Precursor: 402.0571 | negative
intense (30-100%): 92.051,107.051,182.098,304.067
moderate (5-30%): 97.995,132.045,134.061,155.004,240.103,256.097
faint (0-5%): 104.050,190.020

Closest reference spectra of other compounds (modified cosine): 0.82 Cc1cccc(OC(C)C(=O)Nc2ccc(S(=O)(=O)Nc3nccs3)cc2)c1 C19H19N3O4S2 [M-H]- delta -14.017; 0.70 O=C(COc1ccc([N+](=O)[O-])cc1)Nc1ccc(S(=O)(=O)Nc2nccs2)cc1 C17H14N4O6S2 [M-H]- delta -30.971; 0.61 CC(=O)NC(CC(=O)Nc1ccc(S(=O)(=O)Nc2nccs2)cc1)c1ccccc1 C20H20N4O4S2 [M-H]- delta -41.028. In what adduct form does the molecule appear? [M-H]-. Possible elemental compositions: C14H17ClF3NO7 (-0.5 ppm), C18H17N3O4S2 (-4.1 ppm), C12H19ClFN3O7S (+6.8 ppm), C17H13F4NO6 (-8.7 ppm); 216 CHNOPSFCl formulas within 10 ppm. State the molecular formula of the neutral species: C18H17N3O4S2. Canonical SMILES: Cc1ccc(OCC(=O)Nc2ccc(S(=O)(=O)Nc3nccs3)cc2)cc1. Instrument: Bruker timsTOF Pro 2. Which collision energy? 40 eV. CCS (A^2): 198.8.
